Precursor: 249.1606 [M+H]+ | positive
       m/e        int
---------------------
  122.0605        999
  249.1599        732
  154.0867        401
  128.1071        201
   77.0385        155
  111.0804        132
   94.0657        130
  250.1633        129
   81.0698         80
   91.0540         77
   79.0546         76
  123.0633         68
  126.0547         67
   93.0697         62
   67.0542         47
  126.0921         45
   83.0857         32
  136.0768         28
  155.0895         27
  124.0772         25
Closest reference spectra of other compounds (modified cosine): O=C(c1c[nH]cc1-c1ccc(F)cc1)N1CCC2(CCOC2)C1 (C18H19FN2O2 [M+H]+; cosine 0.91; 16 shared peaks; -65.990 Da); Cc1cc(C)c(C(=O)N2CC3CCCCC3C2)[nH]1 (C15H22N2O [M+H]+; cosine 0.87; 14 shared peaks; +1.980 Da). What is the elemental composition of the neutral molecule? C14H20N2O2. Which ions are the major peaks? 154.0867 C8H12NO2+, 128.1071 C7H14NO+, 122.0605 C7H8NO+, 111.0804 C7H11O+, 77.0385 C6H5+. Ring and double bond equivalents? 6. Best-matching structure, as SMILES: C1OCCC12CCN(C(=O)c1[nH]c(C)cc1C)C2. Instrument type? Bruker timsTOF Pro 2. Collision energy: 20/40/60 eV combined. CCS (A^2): 158.0.
